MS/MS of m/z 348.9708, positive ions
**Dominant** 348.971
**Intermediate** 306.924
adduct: [M+H]+
formula: C10H10ClIN4
fragments: 306.924 C7H5ClIN4+
groups: pyrazole, pyrimidine, aryl chloride
smiles: c1cnc(Cl)nc1-c1cn(C(C)C)nc1I
instrument: Orbitrap ID-X
collision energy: NCE 20
